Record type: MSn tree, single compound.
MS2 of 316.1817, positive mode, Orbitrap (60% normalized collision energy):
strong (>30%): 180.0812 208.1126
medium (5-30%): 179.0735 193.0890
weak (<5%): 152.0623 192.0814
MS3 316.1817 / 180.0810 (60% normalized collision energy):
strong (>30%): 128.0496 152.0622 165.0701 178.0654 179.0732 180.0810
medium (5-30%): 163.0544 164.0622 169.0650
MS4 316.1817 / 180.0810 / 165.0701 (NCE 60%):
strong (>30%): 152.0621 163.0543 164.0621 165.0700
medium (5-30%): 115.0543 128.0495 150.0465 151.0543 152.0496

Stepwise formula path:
C21H22N3+, minus C8H12N2 gives C13H10N+, minus HN gives C13H9+
ADDUCT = [M+H]+
FORMULA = C21H21N3
CLASS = Organoheterocyclic compounds > Indoles and derivatives > Carbazoles
SMILES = CCn1c2ccccc2c2cc(CNCc3ccccn3)ccc21
NAME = cmp-5
